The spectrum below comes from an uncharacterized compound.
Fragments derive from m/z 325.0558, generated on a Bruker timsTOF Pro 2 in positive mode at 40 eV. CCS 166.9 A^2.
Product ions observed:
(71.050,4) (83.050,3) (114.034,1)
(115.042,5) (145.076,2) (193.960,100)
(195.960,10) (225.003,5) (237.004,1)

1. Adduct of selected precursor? [M+H]+
2. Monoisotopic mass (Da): 324.0473
3. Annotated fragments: 225.003 C9H10BrN2+; 193.960 C8H5BrN+; 115.042 C8H5N+; 71.050 C4H7O+
4. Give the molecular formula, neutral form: C14H17BrN2O2
5. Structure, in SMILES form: c1(Br)ccc(C#N)cc1CN(C)C1(CO)CCOC1
